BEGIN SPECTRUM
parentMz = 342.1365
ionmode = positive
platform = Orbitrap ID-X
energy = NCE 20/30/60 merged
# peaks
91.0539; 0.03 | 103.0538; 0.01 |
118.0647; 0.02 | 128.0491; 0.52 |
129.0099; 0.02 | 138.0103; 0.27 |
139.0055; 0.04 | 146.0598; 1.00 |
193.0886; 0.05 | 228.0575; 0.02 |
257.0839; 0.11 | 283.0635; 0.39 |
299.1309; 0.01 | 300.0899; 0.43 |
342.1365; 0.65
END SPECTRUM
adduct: [M+H]+
neutral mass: 341.1295
candidate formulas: C18H20N3O2P (-0.3 ppm), C19H20ClN3O (-0.8 ppm), C9H20FN7O4S (+3.1 ppm), C15H21FN3O3P (-3.6 ppm), C13H24FNO6S (-4.7 ppm); 25 CHNOPSFCl formulas within 5 ppm
formula: C19H20ClN3O
diagnostic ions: 91.0539 = benzyl/tropylium
rdbe: 11
smiles: CC(C)NC(=O)N1CC(c2ccccc2)C(c2ccc(Cl)cc2)=N1
